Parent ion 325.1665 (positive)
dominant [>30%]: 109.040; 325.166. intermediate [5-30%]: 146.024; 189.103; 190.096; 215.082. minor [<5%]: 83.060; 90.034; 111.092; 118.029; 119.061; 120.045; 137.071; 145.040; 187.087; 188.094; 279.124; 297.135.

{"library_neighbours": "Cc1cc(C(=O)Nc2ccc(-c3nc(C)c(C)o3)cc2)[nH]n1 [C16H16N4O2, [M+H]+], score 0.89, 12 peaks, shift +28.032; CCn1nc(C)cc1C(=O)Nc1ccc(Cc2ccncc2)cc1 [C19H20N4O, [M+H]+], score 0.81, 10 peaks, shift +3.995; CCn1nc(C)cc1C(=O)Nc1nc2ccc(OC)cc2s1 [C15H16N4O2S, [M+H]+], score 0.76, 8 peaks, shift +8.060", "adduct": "[M+H]+", "formula": "C18H20N4O2", "fragments": "215.082 C12H11N2O2+, 189.103 C11H13N2O+, 137.071 C7H9N2O+, 111.092 C6H11N2+, 109.040 C5H5N2O+", "name": "N-[4-(4,5-dimethyl-1,3-oxazol-2-yl)phenyl]-1-ethyl-3-methyl-1H-pyrazole-5-carboxamide", "smiles": "CCn1nc(C)cc1C(=O)Nc1ccc(-c2nc(C)c(C)o2)cc1", "instrument": "Bruker timsTOF Pro 2", "collision_energy": "stepped 20/40/60 eV", "ccs": "190.6"}
